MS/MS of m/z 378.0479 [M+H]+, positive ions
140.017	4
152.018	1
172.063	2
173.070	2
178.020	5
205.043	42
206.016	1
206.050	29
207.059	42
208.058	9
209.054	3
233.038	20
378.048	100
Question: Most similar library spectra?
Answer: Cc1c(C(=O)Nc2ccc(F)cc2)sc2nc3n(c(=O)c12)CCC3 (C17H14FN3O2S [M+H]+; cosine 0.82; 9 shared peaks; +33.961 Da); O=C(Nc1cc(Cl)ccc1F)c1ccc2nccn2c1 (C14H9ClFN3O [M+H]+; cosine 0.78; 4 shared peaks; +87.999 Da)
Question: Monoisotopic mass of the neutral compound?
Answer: 377.0401
Question: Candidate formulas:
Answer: C17H13ClFN3O2S (+1.4 ppm), C20H6F3N3O2 (-1.6 ppm), C16H11NO10 (+6.2 ppm), C20H9F2N3OS (-7.5 ppm); 165 CHNOPSFCl formulas within 10 ppm
Question: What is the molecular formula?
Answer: C17H13ClFN3O2S
Question: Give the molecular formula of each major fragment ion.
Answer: 233.038 C11H9N2O2S+, 205.043 C10H9N2OS+
Question: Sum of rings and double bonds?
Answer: 12
Question: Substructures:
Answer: amide, benzene ring, thiophene, pyrimidine, aryl fluoride, aryl chloride
Question: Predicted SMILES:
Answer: Cc1c(C(=O)Nc2ccc(F)c(Cl)c2)sc2nc3n(c(=O)c12)CCC3
Question: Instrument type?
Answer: Bruker timsTOF Pro 2
Question: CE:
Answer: 40 eV
Question: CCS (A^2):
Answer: 192.2
